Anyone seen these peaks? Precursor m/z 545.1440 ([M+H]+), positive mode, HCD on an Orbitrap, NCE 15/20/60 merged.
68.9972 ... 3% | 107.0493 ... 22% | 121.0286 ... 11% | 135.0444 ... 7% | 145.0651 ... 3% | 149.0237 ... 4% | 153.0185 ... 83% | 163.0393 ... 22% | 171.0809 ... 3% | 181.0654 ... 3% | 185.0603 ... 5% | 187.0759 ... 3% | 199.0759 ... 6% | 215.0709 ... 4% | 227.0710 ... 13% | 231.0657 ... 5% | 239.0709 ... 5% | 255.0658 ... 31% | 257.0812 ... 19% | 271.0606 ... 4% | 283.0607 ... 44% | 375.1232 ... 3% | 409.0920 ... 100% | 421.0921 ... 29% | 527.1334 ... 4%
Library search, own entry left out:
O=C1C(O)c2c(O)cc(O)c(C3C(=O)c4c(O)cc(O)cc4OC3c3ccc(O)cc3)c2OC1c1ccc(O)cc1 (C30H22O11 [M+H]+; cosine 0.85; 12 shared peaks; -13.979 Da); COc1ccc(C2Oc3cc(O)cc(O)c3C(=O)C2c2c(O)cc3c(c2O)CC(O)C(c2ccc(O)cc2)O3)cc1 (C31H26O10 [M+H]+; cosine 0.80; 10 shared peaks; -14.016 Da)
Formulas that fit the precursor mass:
C30H24O10 (-0.4 ppm), C12H27Cl2F5N8O6 (+3.0 ppm), C26H20N6O8 (+4.5 ppm); 338 CHNOPSFCl formulas within 5 ppm
Predicted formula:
C30H24O10
Write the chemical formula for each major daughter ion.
409.0920 C22H17O8+; 283.0607 C16H11O5+; 153.0185 C7H5O4+
Diagnostic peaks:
107.0493 = hydroxybenzyl
Output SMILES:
O=C1c2c(O)cc(O)cc2OC(c2ccc(O)cc2)C1c1c(O)cc(O)c2c1OC(c1ccc(O)cc1)C(O)C2
